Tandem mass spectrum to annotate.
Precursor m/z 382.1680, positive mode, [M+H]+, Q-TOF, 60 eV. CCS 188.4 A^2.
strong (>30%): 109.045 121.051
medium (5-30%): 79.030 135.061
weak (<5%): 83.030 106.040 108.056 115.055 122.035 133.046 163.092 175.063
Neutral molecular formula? C20H20FN5O2. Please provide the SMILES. O=C(CCc1nc(-c2ncccn2)no1)N1CCCC1Cc1ccc(F)cc1.
